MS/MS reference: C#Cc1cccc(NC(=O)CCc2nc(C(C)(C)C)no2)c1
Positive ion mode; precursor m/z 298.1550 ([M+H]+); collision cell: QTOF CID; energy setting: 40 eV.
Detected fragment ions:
[75.0226,5]; [89.0387,2]; [91.0544,8]; [101.0388,45]; [116.0498,70]; [117.0693,4]; [118.0648,54]; [127.0547,9]; [128.0483,2]; [130.0660,21]; [143.0757,7]; [144.0449,100]; [144.0808,31]; [145.0617,3]; [154.0652,51]; [155.0613,4]; [172.0760,59]; [179.0616,6]; [196.0845,6]; [200.0707,50]
Ion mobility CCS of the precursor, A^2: 177.5
